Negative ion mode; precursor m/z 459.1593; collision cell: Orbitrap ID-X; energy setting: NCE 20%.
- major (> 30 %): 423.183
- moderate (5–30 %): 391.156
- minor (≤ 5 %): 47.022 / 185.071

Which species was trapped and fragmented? [M+Cl]-
Formula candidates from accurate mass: C26H24N4O2 (-0.1 ppm), C11H25F5N10S (-1.3 ppm), C20H29ClF4N2O (-1.3 ppm), C21H25ClN8 (+2.0 ppm), C23H30F2O3S (+3.6 ppm); 73 CHNOPSFCl formulas within 5 ppm
What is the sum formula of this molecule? C26H24N4O2
PRECURSOR_FORMULA: C26H24ClN4O2-
Which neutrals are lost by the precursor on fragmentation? ClH (hydrogen chloride) to 423.183
double_bond_equivalents: 17
2D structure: COCCn1c(C(=O)NC(c2ccccc2)c2nc3ccccc3[nH]2)cc2ccccc21
Known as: N-[1H-benzimidazol-2-yl(phenyl)methyl]-1-(2-methoxyethyl)-1H-indole-2-carboxamide
